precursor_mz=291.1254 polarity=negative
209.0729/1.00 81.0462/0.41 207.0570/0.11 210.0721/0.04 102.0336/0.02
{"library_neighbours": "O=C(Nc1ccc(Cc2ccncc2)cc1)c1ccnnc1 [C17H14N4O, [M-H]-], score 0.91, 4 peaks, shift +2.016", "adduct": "[M-H]-", "neutral_mass": "292.1324", "candidate_formulas": "C17H16N4O (+0.9 ppm), C14H25FOS2 (-1.4 ppm), C9H17F5N4O (+1.5 ppm); 24 CHNOPSFCl formulas within 10 ppm", "formula": "C17H16N4O", "fragments": "209.0729 C13H9N2O-; 81.0462 C4H5N2-", "groups": "amide; benzene ring; pyridine; pyrazole", "smiles": "Cn1nccc1C(=O)Nc1ccc(Cc2ccncc2)cc1", "instrument": "Bruker timsTOF Pro 2", "collision_energy": "40 eV", "ccs": "177.6"}
